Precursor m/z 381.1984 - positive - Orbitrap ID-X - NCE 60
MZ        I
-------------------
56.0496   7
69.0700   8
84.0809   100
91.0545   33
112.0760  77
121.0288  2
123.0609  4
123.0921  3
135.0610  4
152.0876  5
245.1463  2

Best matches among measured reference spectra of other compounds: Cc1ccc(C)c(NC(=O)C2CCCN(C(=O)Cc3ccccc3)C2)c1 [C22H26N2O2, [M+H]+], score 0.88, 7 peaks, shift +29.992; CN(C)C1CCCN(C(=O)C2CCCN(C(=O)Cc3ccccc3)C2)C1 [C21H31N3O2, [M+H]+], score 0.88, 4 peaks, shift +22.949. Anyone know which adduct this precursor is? [M+H-H2O]+. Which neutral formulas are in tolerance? C17H33Cl2FN4O (+0.4 ppm), C23H27FN2O3 (+2.8 ppm), C15H28F6N2O3 (+3.2 ppm); 41 CHNOPSFCl formulas within 5 ppm. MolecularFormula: C23H27FN2O3. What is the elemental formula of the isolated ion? C23H26FN2O2+. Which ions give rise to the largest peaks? 112.0760 C6H10NO+, 91.0545 C7H7+, 84.0809 C5H10N+, 69.0700 C5H9+, 56.0496 C3H6N+. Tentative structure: CC(O)(CNC(=O)C1CCCN(C(=O)Cc2ccccc2)C1)c1ccc(F)cc1.
